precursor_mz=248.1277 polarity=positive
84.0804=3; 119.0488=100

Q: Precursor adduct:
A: [M+H]+
Q: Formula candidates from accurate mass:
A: C12H19F2NS (-0.8 ppm), C14H17NO3 (-1.7 ppm), C9H18ClN5O (+1.8 ppm), C9H17F4NO2 (+3.6 ppm); 7 CHNOPSFCl formulas within 5 ppm
Q: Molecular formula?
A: C14H17NO3
Q: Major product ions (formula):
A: 119.0488 C8H7O+
Q: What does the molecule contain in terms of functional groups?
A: carboxylic acid, amide, benzene ring, piperidine
Q: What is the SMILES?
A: Cc1ccc(C(=O)N2CCCC(C(=O)O)C2)cc1
Q: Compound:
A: 1-(4-methylbenzoyl)piperidine-3-carboxylic acid
Q: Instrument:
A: Orbitrap ID-X
Q: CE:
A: 30% (normalized)
